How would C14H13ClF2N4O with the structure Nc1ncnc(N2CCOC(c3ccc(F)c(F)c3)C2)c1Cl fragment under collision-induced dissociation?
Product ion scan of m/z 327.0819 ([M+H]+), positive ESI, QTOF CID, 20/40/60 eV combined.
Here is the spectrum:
100.9903 82
127.0061 113
130.0166 43
135.0668 49
142.0169 41
143.0247 54
144.0283 162
171.0436 140
327.0822 999
CCS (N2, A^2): 174.3
